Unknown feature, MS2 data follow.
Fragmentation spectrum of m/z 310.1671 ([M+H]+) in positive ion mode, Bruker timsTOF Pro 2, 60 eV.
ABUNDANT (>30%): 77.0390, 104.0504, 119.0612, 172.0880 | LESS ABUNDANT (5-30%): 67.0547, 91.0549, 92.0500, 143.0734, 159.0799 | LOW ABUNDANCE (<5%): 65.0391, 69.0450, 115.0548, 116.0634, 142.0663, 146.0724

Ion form [M+H]+; neutral M computed as 310.1671 - 1.0073 = 309.1598.
How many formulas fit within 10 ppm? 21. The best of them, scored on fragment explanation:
C14H20FN5O2 -0.9 ppm, 100%
C15H24N3O2P -2.6 ppm, 100%
C17H19N5O +2.8 ppm, 100%
C14H23N5OS -8.1 ppm, 100%
Candidate C17H19N5O preferred (+2.8 ppm, RDBE 11); candidates such as C14H20FN5O2 achieve the same coverage only with more heteroatom kinds.
The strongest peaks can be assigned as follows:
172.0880 C10H10N3+, loss of C7H10N2O
119.0612 C7H7N2+, loss of C10H13N3O
104.0504 C7H6N+, loss of C10H14N4O
92.0500 C6H6N+, loss of C11H14N4O
77.0390 C6H5+, loss of C11H15N5O; phenyl
69.0450 C3H5N2+, loss of C14H15N3O
67.0547 C5H7+, loss of C12H13N5O
65.0391 C5H5+, loss of C12H15N5O
Which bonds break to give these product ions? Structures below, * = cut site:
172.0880 *CCc1nc(-c2ccccc2)n[nH]1
92.0500 *C1(C#N)CCCC1
77.0390 *c1ccccc1
67.0547 *C1(*)CCCC1
Note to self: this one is [nH]1nc(-c2ccccc2)nc1CCNC(=O)C1(C#N)CCCC1, C17H19N5O.
